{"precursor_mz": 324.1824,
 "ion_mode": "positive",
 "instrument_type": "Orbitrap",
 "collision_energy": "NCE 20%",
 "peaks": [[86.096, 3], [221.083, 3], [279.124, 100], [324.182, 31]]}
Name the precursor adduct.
[M+H]+
NEUTRAL_LOSSES:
C2H7N (dimethylamine or ethylamine) to 279.124
Which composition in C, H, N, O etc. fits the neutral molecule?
C18H21N5O
Substructure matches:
amide, tertiary amine, benzene ring, pyridine, imidazole
Elucidated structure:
CC(CN(C)C)NC(=O)c1cccc2[nH]c(-c3ccncc3)nc12
